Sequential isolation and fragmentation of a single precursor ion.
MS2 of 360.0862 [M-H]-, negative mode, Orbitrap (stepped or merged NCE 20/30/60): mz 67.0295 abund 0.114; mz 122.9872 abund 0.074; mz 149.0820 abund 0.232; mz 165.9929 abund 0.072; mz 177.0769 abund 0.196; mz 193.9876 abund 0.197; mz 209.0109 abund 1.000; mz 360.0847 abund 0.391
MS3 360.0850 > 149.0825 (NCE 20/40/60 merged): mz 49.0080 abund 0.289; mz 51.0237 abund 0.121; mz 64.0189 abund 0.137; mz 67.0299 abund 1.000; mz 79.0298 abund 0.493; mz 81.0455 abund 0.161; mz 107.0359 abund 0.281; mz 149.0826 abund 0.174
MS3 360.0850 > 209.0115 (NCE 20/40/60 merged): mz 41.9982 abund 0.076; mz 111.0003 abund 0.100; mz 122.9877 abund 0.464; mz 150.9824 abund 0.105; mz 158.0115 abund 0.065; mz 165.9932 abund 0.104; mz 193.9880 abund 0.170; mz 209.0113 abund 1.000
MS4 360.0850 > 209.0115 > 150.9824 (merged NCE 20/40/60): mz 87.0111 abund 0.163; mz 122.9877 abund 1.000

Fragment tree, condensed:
C16H15ClN5O3- -(C9H6ClNO3)-> C7H9N4-
Formula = C16H16ClN5O3
Smiles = n1ccc(-c2nnc(NC(=O)c3cc(Cl)ccc3OC)o2)n1C(C)C
